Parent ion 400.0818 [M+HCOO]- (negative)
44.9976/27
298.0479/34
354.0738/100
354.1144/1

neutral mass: 355.0836
candidate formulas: C17H14ClN5O2 (0.0 ppm), C7H14F5N7O2S (-3.9 ppm), C15H18NO7P (+4.2 ppm), C15H19ClN3O3P (-4.7 ppm), C13H20F2NO4PS (+4.9 ppm); 54 CHNOPSFCl formulas within 5 ppm
formula: C17H14ClN5O2
smiles: c1(-c2nc3ncc4c(=O)n(CCCO)ccc4n3n2)ccc(Cl)cc1
instrument: Orbitrap ID-X
collision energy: NCE 15%
